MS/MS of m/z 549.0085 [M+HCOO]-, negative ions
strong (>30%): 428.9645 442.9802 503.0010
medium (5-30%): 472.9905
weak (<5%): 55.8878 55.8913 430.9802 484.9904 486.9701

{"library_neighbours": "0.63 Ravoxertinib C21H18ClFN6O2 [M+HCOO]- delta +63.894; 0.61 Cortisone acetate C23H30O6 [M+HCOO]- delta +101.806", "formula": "C17H15F2IN4O4", "neutral_losses": "CH2O2 (formic acid from the adduct) to 503.0010", "class": "Organoheterocyclic compounds > Pyridopyrimidines > Pyrido2,3-dpyrimidines", "smiles": "Cn1c(=O)c(F)c(Nc2ccc(I)cc2F)c2c(=O)n(CC(O)CO)cnc21", "instrument": "Orbitrap ID-X", "collision_energy": "20% (normalized)"}
